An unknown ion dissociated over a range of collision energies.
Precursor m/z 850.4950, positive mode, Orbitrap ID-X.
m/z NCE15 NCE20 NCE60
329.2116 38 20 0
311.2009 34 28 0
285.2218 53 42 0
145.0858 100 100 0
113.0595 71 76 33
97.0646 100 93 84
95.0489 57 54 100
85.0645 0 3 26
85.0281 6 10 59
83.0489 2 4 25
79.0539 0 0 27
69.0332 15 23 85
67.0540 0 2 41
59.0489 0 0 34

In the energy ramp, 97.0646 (C6H9O+) starts as the base peak and 95.0489 (C6H7O+) ends as it.
adduct: [M+NH4]+
formula: C45H68O14
class: Steroids and steroid derivatives / Steroid esters
smiles: CC=C(C)C(=O)OC1C2C3(C)CCC(OC4CC(OC)C(OC5OC(C)C(O)C(OC)C5O)C(C)O4)CC3CCC23OC32CCC(C(C)=O)C2(C)C1OC(=O)C(C)=CC
name: Marsdenoside B
